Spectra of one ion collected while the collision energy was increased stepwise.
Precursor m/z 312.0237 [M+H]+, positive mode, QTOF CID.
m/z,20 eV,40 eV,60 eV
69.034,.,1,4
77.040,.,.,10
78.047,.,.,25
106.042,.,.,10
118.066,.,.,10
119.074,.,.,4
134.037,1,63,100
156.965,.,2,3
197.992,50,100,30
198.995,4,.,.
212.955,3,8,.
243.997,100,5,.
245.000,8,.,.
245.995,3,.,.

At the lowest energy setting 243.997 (C9H11BrNO2+) is the base peak; at the highest, 134.037 (C8H6O2+) is.
1. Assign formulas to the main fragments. 243.997 C9H11BrNO2+; 197.992 C8H9BrN+; 134.037 C8H6O2+; 78.047 C6H6+; 77.040 C6H5+
2. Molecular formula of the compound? C13H14BrNO3
3. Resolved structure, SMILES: CN(C(=O)C1CC1)C(C(=O)O)c1cccc(Br)c1
4. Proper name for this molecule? 2-(3-bromophenyl)-2-(1-cyclopropyl-N-methylformamido)acetic acid
